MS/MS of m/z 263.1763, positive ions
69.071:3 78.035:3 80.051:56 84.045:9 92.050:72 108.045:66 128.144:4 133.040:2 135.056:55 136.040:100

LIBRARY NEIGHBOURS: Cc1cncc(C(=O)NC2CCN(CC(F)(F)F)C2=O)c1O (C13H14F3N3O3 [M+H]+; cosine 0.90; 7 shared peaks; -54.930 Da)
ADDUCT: [M+H]+
CANDIDATE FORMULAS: C8H22N8S (+0.8 ppm), C12H23FN2O3 (-0.9 ppm), C15H22N2O2 (+3.4 ppm), C14H27ClO2 (-3.6 ppm), C8H19FN8O (+9.3 ppm); 8 CHNOPSFCl formulas within 10 ppm
FORMULA: C15H22N2O2
PRECURSOR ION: C15H23N2O2+
SMILES: CCC1CCCCCN1C(=O)c1cncc(C)c1O
INSTRUMENT: Bruker timsTOF Pro 2
COLLISION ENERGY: 60 eV
CCS: 162.0
